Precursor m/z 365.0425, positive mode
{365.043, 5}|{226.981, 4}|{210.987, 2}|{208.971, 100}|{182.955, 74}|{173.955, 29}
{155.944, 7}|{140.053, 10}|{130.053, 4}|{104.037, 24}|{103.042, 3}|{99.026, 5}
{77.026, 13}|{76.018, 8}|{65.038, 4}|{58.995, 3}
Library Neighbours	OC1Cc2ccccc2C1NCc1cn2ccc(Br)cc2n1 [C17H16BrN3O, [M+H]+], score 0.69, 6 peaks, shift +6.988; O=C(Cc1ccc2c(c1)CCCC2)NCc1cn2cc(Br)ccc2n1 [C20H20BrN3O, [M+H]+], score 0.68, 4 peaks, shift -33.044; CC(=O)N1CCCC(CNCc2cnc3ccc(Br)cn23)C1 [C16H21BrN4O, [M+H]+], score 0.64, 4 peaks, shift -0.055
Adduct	[M+H]+
Formula	C15H17BrN4S
Precursor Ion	C15H18BrN4S+
Groups	secondary amine, pyridine, imidazole, thiazole, aryl bromide
Smiles	C(CNCc1cn2ccc(Br)cc2n1)c1sc(C)nc1C
Instrument	Orbitrap ID-X, MSn scans merged into one pseudo-MS2
Collision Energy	NCE 20/30/40/60 merged
